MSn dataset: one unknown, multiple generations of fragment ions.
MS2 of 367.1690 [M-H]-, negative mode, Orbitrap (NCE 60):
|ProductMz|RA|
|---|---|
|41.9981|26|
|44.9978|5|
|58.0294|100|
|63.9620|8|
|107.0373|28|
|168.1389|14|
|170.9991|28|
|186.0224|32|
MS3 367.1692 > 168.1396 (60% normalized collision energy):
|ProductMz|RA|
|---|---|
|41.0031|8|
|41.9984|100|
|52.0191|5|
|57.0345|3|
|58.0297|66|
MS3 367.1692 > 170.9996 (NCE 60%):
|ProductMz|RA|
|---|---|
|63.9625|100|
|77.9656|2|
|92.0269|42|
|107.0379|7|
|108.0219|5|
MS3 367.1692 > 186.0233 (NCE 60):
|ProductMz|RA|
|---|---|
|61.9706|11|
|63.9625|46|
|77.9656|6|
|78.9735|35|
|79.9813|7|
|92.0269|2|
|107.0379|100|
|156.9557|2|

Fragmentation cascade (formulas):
C18H27N2O4S- -(C8H9NO3S)-> C10H18NO-
C18H27N2O4S- -(C12H22NO)-> C6H5NO3S-
C18H27N2O4S- -(C11H19NO)-> C7H8NO3S-
Formula	C18H28N2O4S
Smiles	COc1ccc(S(=O)(=O)NCCC(=O)NC2CCCCCCC2)cc1
